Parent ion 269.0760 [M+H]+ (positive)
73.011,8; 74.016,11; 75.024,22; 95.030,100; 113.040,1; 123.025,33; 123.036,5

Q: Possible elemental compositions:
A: C12H13FN2O2S (+2.0 ppm), C8H13FN2O7 (-7.3 ppm), C12H8N6O2 (-8.0 ppm); 31 CHNOPSFCl formulas within 10 ppm
Q: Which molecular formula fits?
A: C12H13FN2O2S
Q: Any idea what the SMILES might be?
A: O=C(CNC(=O)c1ccc(F)cc1)NC1CSC1
Q: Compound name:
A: 2-[(4-fluorophenyl)formamido]-N-(thietan-3-yl)acetamide
Q: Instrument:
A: Bruker timsTOF Pro 2
Q: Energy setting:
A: 60 eV
Q: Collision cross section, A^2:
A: 161.7
